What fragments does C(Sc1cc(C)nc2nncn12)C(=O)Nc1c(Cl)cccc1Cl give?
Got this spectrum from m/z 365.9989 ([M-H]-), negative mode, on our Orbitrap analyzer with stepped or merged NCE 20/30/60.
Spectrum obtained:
<productMz>66.009 133.051 165.023 177.023 179.038 205.017 292.014 365.997</productMz>
<intensity>6 27 100 2 14 2 32 4</intensity>
<label>"" "C6H5N4-" "" "" "" "" "" "C14H10Cl2N5OS-"</label>
